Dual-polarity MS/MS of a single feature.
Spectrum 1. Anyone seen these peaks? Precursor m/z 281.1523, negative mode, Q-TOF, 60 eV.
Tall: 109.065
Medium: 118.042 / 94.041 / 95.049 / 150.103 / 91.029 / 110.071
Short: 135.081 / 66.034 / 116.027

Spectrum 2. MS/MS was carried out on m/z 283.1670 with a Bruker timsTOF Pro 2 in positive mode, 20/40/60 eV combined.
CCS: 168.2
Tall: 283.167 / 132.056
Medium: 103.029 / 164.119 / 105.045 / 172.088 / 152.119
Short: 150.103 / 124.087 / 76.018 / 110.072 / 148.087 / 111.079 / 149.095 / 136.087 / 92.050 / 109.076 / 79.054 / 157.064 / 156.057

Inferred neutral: 282.1596 from 281.1523 as [M-H]-, 282.1597 from 283.1670 as [M+H]+
Q: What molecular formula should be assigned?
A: C15H18N6
Q: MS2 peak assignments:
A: from the [M-H]- precursor, 150.103 C8H12N3-; 118.042 C6H4N3-; 109.065 C5H7N3-; 95.049 C4H5N3-; 94.041 C4H4N3-
Q: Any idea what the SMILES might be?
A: CCc1nnc2n1CC(CNc1ccc(C#N)cn1)CC2
